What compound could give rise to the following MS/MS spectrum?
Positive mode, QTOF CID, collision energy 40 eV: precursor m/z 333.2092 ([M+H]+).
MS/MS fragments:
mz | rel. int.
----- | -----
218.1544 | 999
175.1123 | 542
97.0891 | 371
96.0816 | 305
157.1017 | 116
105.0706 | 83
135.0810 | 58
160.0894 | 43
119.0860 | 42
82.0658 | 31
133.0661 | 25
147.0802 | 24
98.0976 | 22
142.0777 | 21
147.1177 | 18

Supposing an [M+H]+ ion, M works out to 333.2092 - 1.0073 = 332.2019 Da.
formula_candidates=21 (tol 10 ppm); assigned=C18H25FN4O; error=+2.1 ppm; rdbe=8
Fragment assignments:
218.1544 C14H20NO+, loss of C4H6FN3
175.1123 C12H15O+, loss of C6H11FN4
157.1017 C12H13+, loss of C6H13FN4O
97.0891 C6H11N+, loss of C12H15FN3O
96.0816 C6H10N+, loss of C12H16FN3O
Here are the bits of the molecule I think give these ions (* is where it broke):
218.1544 *CN1CCC(Oc2c(C)cccc2C)CC1
97.0891 *CN1CCC(*)CC1
96.0816 *CN1CCC(*)CC1
In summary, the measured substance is Cc1cccc(C)c1OC1CCN(Cc2ncnn2CCF)CC1, of composition C18H25FN4O.
